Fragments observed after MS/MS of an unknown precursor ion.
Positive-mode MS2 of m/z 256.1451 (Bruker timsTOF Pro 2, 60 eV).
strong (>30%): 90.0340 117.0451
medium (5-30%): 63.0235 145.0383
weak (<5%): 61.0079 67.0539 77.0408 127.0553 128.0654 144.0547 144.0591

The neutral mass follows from [M+H-H2O]+ as 256.1451 + 17.0033 = 273.1484 Da.
Even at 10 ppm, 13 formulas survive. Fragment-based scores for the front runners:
C12H20FN3O3 -1.8 ppm, 42%
C15H19N3O2 +2.4 ppm, 97%
C13H24NO3P -3.6 ppm, 91%
C14H24ClNO2 -4.3 ppm, 55%
C8H16FN9O +8.1 ppm, 95%
Assigned: C15H19N3O2; ppm error +2.4; rings + double bonds 8.
Assigned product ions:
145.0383 C8H5N2O+, loss of C7H13N
144.0547 C8H6N3+, loss of C7H12O
117.0451 C7H5N2+, loss of C8H13NO
Identified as O=C(NCC(CO)C1CCC1)c1cc2cccn2cn1 (molecular formula C15H19N3O2).
